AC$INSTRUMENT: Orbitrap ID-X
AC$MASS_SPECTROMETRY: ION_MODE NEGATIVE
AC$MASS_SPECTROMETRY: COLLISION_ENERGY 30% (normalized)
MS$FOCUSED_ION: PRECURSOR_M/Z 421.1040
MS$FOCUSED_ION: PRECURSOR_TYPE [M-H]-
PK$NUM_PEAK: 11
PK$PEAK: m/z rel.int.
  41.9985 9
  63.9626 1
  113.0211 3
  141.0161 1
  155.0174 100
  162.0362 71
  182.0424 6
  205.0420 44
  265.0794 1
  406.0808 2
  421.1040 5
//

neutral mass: 422.1112
candidate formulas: C20H20F2N2O4S (+0.2 ppm), C19H22ClF3O5 (+1.2 ppm), C18H22F3O6P (+1.6 ppm), C12H24F2N4O6S2 (+1.8 ppm); 126 CHNOPSFCl formulas within 5 ppm
formula: C20H20F2N2O4S
precursor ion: C20H19F2N2O4S-
smiles: Cc1ccc(S(=O)(=O)CCCN2C(=O)NC(C)(c3ccc(F)cc3F)C2=O)cc1
